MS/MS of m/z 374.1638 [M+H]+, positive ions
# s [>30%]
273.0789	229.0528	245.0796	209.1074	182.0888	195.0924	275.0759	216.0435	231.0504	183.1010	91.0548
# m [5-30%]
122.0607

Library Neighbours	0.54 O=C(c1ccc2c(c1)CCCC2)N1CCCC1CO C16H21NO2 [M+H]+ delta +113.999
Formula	C20H24ClN3O2
Precursor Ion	C20H25ClN3O2+
Smiles	O=C(NCC1CCOC1)c1nn(-c2ccc(Cl)cc2)c2c1CCCCC2
Instrument	Bruker timsTOF Pro 2
Collision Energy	60 eV
Ccs	193.0
